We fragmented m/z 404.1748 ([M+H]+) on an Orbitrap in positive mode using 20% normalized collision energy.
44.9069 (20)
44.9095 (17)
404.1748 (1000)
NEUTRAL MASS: 403.1678
FORMULA: C19H25N5O3S
